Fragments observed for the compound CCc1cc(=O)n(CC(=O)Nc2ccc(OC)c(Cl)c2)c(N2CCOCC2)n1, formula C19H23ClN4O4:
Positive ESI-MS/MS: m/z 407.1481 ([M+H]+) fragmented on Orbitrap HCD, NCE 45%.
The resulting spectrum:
-----
163.063 (4)
166.098 (9)
192.113 (20)
210.124 (100)
222.124 (2)
250.119 (2)
-----
